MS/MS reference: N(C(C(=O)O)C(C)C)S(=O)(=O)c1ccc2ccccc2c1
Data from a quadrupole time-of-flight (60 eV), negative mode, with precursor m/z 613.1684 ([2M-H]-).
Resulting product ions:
127.0551 : 0.25
127.0590 : 0.04
143.0516 : 0.07
191.0173 : 1.00
206.0287 : 0.53
306.0821 : 0.11
